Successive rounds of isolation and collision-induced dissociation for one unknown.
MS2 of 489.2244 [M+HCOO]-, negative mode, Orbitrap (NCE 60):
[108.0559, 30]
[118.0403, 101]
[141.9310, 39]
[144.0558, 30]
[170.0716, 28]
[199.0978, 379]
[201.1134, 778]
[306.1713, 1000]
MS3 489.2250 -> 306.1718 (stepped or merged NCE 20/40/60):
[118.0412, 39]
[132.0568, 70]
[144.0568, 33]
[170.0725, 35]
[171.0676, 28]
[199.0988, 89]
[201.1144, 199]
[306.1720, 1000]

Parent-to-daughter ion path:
C26H29N6O4- -(C8H9NO4)-> C18H20N5-
Formula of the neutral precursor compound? C25H28N6O2. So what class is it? Piperidines. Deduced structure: C1CCN(C(=O)Cc2c(C)noc2C)CC12Nc1cccnc1N=C2NCc1ccccc1.
